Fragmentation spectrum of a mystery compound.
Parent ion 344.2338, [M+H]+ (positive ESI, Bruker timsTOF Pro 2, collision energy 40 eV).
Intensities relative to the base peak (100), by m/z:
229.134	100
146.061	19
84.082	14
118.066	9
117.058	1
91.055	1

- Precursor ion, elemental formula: C20H30N3O2+
- What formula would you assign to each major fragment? 229.134 C14H17N2O+, 146.061 C9H8NO+, 118.066 C8H8N+, 84.082 C5H10N+
- MolecularFormula: C20H29N3O2
- Degree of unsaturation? 8
- In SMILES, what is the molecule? c1ccncc1C1CC1C(=O)N1CCCC1CN1CC(C)OC(C)C1
